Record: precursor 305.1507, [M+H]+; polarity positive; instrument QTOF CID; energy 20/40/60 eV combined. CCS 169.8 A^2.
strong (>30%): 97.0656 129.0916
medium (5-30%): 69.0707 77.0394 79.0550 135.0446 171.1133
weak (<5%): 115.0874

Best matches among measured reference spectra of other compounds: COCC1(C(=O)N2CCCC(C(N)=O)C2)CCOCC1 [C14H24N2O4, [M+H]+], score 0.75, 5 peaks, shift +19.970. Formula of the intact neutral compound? C16H20N2O4. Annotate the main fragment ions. 171.1133 C8H15N2O2+, 129.0916 C7H13O2+, 97.0656 C6H9O+. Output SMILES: COCC1(c2noc(-c3cccc(C)c3O)n2)CCCCO1.
